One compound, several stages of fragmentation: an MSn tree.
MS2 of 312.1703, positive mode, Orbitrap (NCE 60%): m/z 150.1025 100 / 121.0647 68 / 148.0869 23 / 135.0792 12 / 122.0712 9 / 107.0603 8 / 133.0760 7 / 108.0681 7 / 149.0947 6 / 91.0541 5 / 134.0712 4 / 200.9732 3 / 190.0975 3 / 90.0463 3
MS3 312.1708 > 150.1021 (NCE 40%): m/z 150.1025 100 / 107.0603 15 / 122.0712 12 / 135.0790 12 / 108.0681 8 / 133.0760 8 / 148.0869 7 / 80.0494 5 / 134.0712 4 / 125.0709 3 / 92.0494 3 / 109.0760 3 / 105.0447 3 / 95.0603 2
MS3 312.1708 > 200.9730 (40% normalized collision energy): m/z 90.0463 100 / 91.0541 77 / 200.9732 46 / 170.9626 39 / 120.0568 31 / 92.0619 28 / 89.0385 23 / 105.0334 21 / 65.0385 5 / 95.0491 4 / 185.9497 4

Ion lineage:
C18H22N3O2+ -(C10H10O2)-> C8H12N3+
{"adduct": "[M+H]+", "formula": "C18H21N3O2", "smiles": "C(CC(=O)N1CCNc2ncc(C)cc21)c1ccc(OC)cc1", "name": "3-(4-methoxyphenyl)-1-{7-methyl-1H,2H,3H,4H-pyrido[2,3-b]pyrazin-1-yl}propan-1-one"}
